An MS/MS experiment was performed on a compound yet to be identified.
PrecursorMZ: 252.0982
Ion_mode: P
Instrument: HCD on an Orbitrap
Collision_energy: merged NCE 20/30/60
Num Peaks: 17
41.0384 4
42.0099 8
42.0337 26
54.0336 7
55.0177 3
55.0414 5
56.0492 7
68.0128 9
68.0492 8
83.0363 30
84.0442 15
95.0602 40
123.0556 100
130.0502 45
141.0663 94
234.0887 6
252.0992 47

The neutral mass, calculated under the [M+H]+ assumption, is 252.0982 - 1.0073 = 251.0909 Da.
Candidate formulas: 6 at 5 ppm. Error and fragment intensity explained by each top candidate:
C11H13N3O4 +1.3 ppm, 88%
C9H15F2N3OS +2.1 ppm, 65%
C8H14FN3O5 -3.3 ppm, 64%
The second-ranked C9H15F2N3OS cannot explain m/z 141.0663, whereas C11H13N3O4 assigns it as C6H9N2O2+.
Top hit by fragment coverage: C11H13N3O4 [+1.3 ppm, RDBE 7]
Annotated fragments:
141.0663 C6H9N2O2+, loss of C5H5NO2
130.0502 C5H8NO3+, loss of C6H6N2O
123.0556 C6H7N2O+, loss of C5H7NO3
95.0602 C5H7N2+, loss of C6H7NO4
83.0363 C4H5NO+, loss of C7H9N2O3
Cleaved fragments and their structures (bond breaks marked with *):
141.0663 *OCc1n[nH]c(C)cc1=O
130.0502 *OC(=O)C1CNC(=O)C1
123.0556 *Cc1n[nH]c(C)cc1=O
83.0363 *C1CNC(=O)C1
Spectrum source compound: Cc1cc(=O)c(COC(=O)C2CNC(=O)C2)n[nH]1, C11H13N3O4.
